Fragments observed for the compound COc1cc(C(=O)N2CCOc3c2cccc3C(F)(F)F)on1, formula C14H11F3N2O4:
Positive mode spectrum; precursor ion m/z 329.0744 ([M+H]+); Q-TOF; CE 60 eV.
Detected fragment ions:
* 83.0010=33
* 113.0202=35 C6H3F2+
* 126.0196=96
* 127.0358=70 C7H5F2+
* 133.0263=59 C6H4F3+
* 134.0395=26
* 154.0465=36 C8H6F2N+
* 168.0260=28 C8H4F2NO+
* 174.0533=29 C8H7F3N+
* 182.0418=22
* 188.0322=100 C8H5F3NO+
* 202.0478=22 C9H7F3NO+
